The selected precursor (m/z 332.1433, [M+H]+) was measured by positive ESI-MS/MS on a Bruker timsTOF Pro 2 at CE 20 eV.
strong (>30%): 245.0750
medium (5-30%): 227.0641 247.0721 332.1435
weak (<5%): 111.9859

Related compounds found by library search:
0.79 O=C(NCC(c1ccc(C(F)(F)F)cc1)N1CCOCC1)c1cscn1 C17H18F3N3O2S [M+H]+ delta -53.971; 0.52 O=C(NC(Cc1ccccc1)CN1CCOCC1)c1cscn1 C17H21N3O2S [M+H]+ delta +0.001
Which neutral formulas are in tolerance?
C17H21N3O2S (+1.7 ppm), C22H18FNO (-3.7 ppm), C11H23F2N3O4S (-5.2 ppm), C10H26N3O5PS (+8.9 ppm); 53 CHNOPSFCl formulas within 10 ppm
Molecular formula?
C17H21N3O2S
Write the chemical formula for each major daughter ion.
245.0750 C13H13N2OS+, 227.0641 C13H11N2S+, 111.9859 C4H2NOS+
rdbe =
9
Which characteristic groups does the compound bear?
amide, tertiary amine, benzene ring, morpholine, thiazole
Can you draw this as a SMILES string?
Cc1cccc(C(CNC(=O)c2cscn2)N2CCOCC2)c1
What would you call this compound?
N-[2-(3-methylphenyl)-2-(morpholin-4-yl)ethyl]-1,3-thiazole-4-carboxamide
